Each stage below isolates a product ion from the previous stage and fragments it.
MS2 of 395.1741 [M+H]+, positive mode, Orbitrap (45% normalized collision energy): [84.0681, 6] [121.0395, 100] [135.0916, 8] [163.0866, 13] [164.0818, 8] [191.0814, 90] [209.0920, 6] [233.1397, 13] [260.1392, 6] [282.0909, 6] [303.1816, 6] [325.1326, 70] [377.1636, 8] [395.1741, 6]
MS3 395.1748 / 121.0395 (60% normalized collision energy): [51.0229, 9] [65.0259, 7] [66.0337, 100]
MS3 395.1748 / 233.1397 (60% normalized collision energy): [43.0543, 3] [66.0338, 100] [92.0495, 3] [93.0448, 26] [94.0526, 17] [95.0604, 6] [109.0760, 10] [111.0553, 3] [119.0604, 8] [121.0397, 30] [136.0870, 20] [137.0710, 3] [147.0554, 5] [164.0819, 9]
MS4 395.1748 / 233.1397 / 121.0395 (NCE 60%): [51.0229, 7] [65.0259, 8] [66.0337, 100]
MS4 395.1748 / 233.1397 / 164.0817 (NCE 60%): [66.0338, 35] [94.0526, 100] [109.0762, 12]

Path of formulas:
C18H27N4O4S+, minus C12H22N2O3S gives C6H5N2O+
C18H27N4O4S+, minus C6H10O3S gives C12H17N4O+, minus C6H12N2 gives C6H5N2O+
C18H27N4O4S+, minus C6H10O3S gives C12H17N4O+, minus C4H7N gives C8H10N3O+
Q: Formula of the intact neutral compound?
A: C18H26N4O4S
Q: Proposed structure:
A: CC(C)C(=O)Nc1cc(C(=O)N2CCN(C3CCS(=O)(=O)C3)CC2)ccn1
